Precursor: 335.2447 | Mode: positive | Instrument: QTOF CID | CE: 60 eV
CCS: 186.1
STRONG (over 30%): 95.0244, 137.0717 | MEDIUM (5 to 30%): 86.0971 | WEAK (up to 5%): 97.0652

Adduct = [M+H]+
Formula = C18H30N4O2
Smiles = CCCn1cc(C(=O)NCC2(N3CCCCC3)CCOCC2)cn1
